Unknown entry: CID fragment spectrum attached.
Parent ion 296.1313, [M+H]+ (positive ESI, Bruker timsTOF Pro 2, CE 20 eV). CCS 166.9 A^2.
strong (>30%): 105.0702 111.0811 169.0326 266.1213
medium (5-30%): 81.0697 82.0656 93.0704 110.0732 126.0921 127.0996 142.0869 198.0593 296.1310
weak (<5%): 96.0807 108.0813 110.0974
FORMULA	C15H21NO3S
SMILES	CCc1cccc(S(=O)(=O)NC2CC23CCOCC3)c1
